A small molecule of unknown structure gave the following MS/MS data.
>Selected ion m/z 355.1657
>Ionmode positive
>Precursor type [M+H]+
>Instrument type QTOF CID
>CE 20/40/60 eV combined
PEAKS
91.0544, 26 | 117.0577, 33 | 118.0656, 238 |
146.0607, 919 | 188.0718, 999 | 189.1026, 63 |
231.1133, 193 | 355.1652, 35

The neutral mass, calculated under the [M+H]+ assumption, is 355.1657 - 1.0073 = 354.1584 Da.
Filtering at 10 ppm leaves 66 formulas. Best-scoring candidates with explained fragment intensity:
C13H22N8O2S -0.6 ppm, 100%
C20H22N2O4 +1.3 ppm, 100%
C17H23FN2O5 -1.9 ppm, 100%
C15H23ClN6O2 +3.7 ppm, 100%
Parsimony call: C20H22N2O4 (+1.3 ppm, RDBE 11) beats C13H22N8O2S, which covers the fragments equally but needs more heteroatom kinds.
What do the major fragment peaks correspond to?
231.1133 C13H15N2O2+, loss of C7H8O2
189.1026 C11H13N2O+, loss of C9H10O3
188.0718 C11H10NO2+, loss of C9H13NO2
146.0607 C9H8NO+, loss of C11H15NO3
118.0656 C8H8N+, loss of C12H15NO4
Formula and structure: C20H22N2O4; COc1ccccc1OCCNC(=O)c1ccc2c(c1)CCN2C(C)=O
